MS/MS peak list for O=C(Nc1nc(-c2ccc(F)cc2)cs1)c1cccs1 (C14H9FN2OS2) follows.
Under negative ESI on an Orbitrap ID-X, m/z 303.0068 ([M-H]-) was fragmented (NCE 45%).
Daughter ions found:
[82.9955,100], [150.9997,68], [181.9731,3], [192.0154,9], [219.0025,13], [303.0057,14]
